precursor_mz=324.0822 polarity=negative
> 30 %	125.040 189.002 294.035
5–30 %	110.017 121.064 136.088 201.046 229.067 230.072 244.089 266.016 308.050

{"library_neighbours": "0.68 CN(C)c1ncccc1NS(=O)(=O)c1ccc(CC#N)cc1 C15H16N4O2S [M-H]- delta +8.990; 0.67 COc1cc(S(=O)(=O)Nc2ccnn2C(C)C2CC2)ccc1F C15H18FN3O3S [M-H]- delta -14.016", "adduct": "[M-H]-", "formula": "C14H16FN3O3S", "groups": "methoxy; sulfonamide; benzene ring; pyridine; aryl fluoride", "smiles": "COc1cc(S(=O)(=O)Nc2ccc(N(C)C)nc2)ccc1F", "name": "N-[6-(dimethylamino)pyridin-3-yl]-4-fluoro-3-methoxybenzene-1-sulfonamide", "instrument": "Bruker timsTOF Pro 2", "collision_energy": "40 eV", "ccs": "185.9"}
